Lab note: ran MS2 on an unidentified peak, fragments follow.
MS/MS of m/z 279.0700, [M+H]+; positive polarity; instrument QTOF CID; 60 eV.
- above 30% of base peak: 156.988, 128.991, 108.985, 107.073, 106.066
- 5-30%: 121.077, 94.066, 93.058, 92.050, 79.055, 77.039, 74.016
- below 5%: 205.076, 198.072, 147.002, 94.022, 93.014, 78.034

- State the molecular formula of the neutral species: C14H12ClFN2O
- Structure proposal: Cc1ccc(CNC(=O)c2c(F)cccc2Cl)cn1
